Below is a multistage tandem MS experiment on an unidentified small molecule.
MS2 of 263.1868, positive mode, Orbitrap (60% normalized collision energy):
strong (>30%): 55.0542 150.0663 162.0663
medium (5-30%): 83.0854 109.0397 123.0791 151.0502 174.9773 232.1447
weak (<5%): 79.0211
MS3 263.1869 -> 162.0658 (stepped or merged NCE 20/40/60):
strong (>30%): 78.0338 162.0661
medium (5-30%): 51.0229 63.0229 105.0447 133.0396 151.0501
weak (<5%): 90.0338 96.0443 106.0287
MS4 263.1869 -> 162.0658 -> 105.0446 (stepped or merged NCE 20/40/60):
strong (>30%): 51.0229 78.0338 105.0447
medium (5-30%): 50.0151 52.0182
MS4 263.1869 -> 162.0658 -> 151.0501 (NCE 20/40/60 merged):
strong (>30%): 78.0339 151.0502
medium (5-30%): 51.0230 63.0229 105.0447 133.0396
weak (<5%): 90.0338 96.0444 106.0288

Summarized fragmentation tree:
C14H23N4O+ -(C6H15N)-> C8H8N3O+ -(C2H3NO)-> C6H5N2+
Q: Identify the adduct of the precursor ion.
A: [M+H]+
Q: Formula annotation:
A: C14H22N4O
Q: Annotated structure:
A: CC1CCCCN1c1ncc(NC(=O)NC)cc1C
